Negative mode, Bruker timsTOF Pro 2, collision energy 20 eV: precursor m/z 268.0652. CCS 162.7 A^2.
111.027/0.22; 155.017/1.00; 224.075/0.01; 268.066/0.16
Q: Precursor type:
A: [M-H]-
Q: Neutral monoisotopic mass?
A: 269.0722
Q: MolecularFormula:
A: C12H15NO4S
Q: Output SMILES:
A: Cc1scc(C(=O)N2CCOCC2C(=O)O)c1C
Q: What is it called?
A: 4-(4,5-dimethylthiophene-3-carbonyl)morpholine-3-carboxylic acid
